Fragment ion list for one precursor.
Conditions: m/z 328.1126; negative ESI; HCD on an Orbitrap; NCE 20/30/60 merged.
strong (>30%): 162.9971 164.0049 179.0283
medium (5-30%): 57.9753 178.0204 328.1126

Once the [M-H]- adduct is accounted for, M = 328.1126 + 1.0073 = 329.1199 Da.
formula_candidates=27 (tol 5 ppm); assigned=C17H19N3O2S; error=+0.2 ppm; rdbe=10
Main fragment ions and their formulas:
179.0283 C8H7N2OS-, loss of C9H11NO
178.0204 C8H6N2OS-, loss of C9H12NO
164.0049 C7H4N2OS-, loss of C10H14NO
162.9971 C7H3N2OS-, loss of C10H15NO
Compound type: Benzimidazoles
Identity: Ufiprazole, C17H19N3O2S, structure c1(SCc2ncc(C)c(OC)c2C)nc2ccc(OC)cc2[nH]1.
